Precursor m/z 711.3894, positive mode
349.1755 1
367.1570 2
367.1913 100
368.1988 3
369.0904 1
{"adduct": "[2M+Na]+", "neutral_mass": "344.2012", "formula": "C19H25FN4O", "instrument": "Bruker timsTOF Pro 2", "collision_energy": "20/40/60 eV combined", "ccs": "265.6"}
